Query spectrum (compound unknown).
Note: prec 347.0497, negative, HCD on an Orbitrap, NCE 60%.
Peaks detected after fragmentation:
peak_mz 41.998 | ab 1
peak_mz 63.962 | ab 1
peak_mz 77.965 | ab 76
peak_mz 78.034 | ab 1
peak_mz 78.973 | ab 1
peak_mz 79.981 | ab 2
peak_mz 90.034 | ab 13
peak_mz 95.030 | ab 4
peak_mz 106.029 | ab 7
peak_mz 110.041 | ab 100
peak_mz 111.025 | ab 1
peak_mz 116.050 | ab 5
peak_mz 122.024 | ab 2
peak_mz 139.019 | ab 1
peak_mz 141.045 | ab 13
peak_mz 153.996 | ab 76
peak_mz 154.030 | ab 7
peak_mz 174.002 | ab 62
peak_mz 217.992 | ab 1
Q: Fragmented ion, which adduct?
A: [M-H]-
Q: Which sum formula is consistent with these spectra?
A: C16H13FN2O4S
Q: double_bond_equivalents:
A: 11
Q: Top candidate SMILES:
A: c1c(CNS(=O)(=O)c2ccc(C(=O)O)cc2F)[nH]c2ccccc12
